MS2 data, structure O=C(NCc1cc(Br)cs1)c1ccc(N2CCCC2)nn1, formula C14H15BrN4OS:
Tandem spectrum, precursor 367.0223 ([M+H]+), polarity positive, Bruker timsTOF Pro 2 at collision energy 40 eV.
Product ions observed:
M/Z: 367.0245 205.1095 193.1089 176.0824 175.0980 174.9216 150.1038 149.0926 148.0765 131.0618 122.0721 120.0816 81.0442 70.0656
norm. int.: 21 28 42 90 3 100 23 4 37 7 10 33 8 10
assignment: [C14H16BrN4OS+] [C10H13N4O+] [C9H13N4O+] [C9H10N3O+] [C9H11N4+] [C5H4BrS+] [C8H12N3+] - - [C8H7N2+] [C6H8N3+] - [C4H5N2+] [C4H8N+]
